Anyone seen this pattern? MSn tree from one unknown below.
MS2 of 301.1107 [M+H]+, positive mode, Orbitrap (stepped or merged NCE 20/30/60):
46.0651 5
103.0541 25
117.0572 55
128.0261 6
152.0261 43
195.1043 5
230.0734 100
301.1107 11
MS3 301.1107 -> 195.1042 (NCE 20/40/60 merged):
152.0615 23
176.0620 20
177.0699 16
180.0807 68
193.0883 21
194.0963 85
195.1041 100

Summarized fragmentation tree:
C17H18ClN2O+ -(C3H5ClNO)-> C14H13N+
FORMULA	C17H17ClN2O
SMILES	CCN=C1Nc2ccc(Cl)cc2C(C)(c2ccccc2)O1
NAME	6-chloro-N-ethyl-4-methyl-4-phenyl-3,1-benzoxazin-2-amine
